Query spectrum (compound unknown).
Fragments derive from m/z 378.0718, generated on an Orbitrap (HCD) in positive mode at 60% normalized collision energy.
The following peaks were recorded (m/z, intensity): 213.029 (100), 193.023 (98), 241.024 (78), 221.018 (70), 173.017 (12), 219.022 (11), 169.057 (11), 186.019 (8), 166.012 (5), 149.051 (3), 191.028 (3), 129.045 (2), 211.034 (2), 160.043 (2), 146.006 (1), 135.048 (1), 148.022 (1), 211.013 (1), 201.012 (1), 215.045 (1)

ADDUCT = [M+H]+
FORMULA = C17H13F2N3O3S
SMILES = n1c(C(F)F)cc(C)c2c(N)c(C(=O)Nc3ccc4c(c3)OCO4)sc12
